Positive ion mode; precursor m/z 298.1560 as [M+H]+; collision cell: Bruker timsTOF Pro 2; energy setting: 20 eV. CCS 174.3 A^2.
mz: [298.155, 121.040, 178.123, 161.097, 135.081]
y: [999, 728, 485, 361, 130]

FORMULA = C17H19N3O2
PRECURSOR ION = C17H20N3O2+
SMILES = COc1ccc2c(c1)CCCN(C(=O)Nc1cccnc1)C2
